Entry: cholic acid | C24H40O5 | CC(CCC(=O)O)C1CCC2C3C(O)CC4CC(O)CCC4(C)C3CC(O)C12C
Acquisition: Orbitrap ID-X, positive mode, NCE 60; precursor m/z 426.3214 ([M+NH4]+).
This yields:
55.0539 60
79.0537 41
81.0694 71
93.0694 63
95.0850 81
105.0693 88
107.0850 83
119.0850 91
121.1008 40
131.0850 53
133.1007 80
145.1006 100
147.1163 66
157.1004 54
159.1163 85
171.1164 42
185.1319 42
199.1474 53
213.1633 52
239.1788 46
